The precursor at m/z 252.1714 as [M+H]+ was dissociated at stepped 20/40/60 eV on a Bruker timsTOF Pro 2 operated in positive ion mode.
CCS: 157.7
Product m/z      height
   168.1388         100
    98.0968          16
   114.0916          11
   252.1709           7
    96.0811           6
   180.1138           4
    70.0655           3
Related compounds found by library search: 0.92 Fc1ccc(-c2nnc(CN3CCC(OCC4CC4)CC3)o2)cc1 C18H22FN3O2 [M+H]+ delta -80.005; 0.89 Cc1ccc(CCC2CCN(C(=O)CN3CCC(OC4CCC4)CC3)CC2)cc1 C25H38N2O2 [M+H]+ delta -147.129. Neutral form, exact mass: 251.1634. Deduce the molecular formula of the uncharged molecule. C13H21N3O2. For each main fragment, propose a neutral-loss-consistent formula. 180.1138 C9H14N3O+; 168.1388 C10H18NO+; 114.0916 C6H12NO+; 98.0968 C6H12N+; 96.0811 C6H10N+; 70.0655 C4H8N+. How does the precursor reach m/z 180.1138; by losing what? C4H8O. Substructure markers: 70.0655 = pyrrolinium (proline/pyrrolidine immonium). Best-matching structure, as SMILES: Cc1nc(C2CCCN2CCOCC2CC2)no1.
